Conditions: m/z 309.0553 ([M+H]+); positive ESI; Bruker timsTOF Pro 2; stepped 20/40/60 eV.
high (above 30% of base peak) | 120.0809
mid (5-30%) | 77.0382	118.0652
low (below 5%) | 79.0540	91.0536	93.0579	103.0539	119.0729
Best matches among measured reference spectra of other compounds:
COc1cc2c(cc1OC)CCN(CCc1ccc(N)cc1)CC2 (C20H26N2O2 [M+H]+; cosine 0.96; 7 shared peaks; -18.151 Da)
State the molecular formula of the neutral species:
C15H14Cl2N2O
What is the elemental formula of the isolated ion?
C15H15Cl2N2O+
Are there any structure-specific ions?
77.0382 = phenyl
Structure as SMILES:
CC(Nc1ccccc1)C(=O)Nc1ccc(Cl)cc1Cl
